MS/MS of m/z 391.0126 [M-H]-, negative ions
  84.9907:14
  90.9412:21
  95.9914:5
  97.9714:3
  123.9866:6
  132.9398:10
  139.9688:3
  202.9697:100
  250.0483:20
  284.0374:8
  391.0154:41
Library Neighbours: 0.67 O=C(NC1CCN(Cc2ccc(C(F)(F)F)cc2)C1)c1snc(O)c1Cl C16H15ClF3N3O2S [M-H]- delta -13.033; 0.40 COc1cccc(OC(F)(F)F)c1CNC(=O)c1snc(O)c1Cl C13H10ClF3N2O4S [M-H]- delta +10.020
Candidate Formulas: C9H15F2N4O5PS2 (+2.4 ppm), C15H12ClF3N2O3S (-2.7 ppm), C9H12Cl2F2N6O5 (-4.0 ppm), C16H4F4N4O4 (+7.7 ppm); 239 CHNOPSFCl formulas within 10 ppm
Formula: C15H12ClF3N2O3S
Smiles: O=C(NC1CC(c2cccc(OC(F)(F)F)c2)C1)c1snc(O)c1Cl
Name: 4-chloro-3-hydroxy-N-[(1r,3r)-3-[3-(trifluoromethoxy)phenyl]cyclobutyl]-1,2-thiazole-5-carboxamide
Instrument: Bruker timsTOF Pro 2
Collision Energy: 40 eV
Ccs: 195.7
